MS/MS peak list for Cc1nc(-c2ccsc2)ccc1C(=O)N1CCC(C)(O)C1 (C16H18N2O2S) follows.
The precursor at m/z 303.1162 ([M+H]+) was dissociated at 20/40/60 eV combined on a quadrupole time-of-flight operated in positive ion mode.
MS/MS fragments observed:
abundant [over 30%]: 174.038 [C10H8NS+]; 202.033 [C11H8NOS+]; 303.118 [C16H19N2O2S+]
less abundant [5 to 30%]: 147.027; 173.030 [C10H7NS+]
low abundance [up to 5%]: 130.066; 140.050; 141.058; 204.048 [C11H10NOS+]
CCS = 174.9
